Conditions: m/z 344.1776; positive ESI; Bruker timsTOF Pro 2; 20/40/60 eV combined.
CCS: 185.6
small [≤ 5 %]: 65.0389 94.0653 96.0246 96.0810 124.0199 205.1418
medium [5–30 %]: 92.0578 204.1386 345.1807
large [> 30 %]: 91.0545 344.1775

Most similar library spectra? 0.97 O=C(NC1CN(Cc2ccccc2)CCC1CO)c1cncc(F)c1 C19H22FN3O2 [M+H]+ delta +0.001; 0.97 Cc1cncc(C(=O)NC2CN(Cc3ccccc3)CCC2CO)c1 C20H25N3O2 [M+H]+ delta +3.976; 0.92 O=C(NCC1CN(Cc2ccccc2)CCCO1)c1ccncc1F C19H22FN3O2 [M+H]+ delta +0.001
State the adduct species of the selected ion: [M+H]+
What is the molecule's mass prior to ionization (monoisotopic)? 343.1696
Proposed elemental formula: C19H22FN3O2
MS2 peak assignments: 204.1386 C13H18NO+, 91.0545 C7H7+
Write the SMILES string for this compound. O=C(NC1CN(Cc2ccccc2)CCC1CO)c1ccc(F)cn1
